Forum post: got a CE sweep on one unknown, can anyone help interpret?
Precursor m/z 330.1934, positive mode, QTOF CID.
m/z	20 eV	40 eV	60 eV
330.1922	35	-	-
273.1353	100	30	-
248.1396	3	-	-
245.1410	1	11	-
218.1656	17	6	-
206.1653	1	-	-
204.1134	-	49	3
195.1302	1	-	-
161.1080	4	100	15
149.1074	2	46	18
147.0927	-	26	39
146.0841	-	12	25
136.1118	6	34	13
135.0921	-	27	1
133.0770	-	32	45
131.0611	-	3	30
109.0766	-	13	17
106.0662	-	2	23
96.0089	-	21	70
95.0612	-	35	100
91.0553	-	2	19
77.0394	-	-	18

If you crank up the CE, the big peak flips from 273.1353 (C14H17N4O2+) to 95.0612 (C5H7N2+).
Adduct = [M+H]+
Fragments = 273.1353 C14H17N4O2+; 245.1410 C13H17N4O+; 218.1656 C13H20N3+; 204.1134 C11H14N3O+; 161.1080 C10H13N2+; 149.1074 C9H13N2+; 147.0927 C9H11N2+; 146.0841 C9H10N2+
Formula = C17H23N5O2
Smiles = Cn1nccc1C1C(CNC(=O)c2ccon2)CCCN1C1CC1
